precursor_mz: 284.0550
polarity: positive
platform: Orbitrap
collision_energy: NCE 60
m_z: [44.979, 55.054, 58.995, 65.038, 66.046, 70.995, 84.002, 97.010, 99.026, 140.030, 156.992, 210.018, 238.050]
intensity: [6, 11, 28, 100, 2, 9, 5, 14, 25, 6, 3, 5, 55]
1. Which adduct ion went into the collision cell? [M+H]+
2. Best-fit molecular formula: C13H11F2NO2S
3. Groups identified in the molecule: carboxylic acid, benzene ring, thiazole, aryl fluoride
4. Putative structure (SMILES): CC(C)(C(=O)O)c1csc(-c2c(F)cccc2F)n1
